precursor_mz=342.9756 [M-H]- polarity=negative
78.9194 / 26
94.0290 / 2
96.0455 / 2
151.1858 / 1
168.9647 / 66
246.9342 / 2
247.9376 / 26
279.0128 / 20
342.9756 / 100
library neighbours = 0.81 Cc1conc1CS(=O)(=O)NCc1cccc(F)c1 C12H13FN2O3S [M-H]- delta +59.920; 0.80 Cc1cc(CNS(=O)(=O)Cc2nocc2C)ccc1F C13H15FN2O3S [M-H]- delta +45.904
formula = C12H13BrN2O3S
diagnostic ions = 78.9194 = bromide
smiles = c1(Br)ccccc1CNS(=O)(=O)Cc1nocc1C
instrument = Bruker timsTOF Pro 2
collision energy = 20 eV
ccs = 166.9
